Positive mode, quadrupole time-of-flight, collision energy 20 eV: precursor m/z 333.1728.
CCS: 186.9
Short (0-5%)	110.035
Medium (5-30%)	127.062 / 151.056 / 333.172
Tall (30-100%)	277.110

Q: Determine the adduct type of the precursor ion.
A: [M+H]+
Q: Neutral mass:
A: 332.1649
Q: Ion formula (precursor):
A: C17H22FN4O2+
Q: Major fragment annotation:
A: 277.110 C13H14FN4O2+; 151.056 C9H8FO+; 127.062 C4H7N4O+; 110.035 C4H4N3O+
Q: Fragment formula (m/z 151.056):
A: C9H8FO+
Q: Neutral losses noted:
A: C4H8 (butene) to 277.110
Q: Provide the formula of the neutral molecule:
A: C17H21FN4O2
Q: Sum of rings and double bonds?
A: 9
Q: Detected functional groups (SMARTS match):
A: urea; benzene ring; pyrazole; aryl fluoride
Q: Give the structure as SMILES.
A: CC(C)(C)n1cc(NC(=O)NC2CCOc3ccc(F)cc32)cn1
